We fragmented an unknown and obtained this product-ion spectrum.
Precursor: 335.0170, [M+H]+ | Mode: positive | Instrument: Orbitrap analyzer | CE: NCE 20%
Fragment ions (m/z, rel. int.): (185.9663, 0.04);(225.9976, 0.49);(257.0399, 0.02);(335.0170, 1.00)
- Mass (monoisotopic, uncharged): 334.0099
- Deduce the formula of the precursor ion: C10H16BrN4O2S+
- MS2 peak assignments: 225.9976 C8H9BrN3+; 185.9663 C5H5BrN3+
- What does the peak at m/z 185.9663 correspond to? C5H5BrN3+
- If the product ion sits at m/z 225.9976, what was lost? C2H7NO2S
- What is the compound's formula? C10H15BrN4O2S
- How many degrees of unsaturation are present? 5
- Functional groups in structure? sulfonamide, pyrrolidine, pyrimidine, aryl bromide
- Give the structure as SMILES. O=S(C)(=O)N(C)C1CCN(c2ncc(Br)cn2)C1
